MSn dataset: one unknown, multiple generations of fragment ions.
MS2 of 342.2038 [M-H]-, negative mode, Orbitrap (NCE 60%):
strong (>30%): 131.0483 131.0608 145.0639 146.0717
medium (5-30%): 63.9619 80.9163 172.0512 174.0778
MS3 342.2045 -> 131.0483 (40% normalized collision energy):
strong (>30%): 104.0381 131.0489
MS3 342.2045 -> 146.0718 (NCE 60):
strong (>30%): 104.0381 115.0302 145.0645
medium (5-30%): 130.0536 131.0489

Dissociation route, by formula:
C17H24N7O- -(C9H16N4O)-> C8H8N3-
{"formula": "C17H25N7O", "smiles": "Cc1nnnn1-c1cccc(NC(=O)NCCN2CCC(C)CC2)c1"}
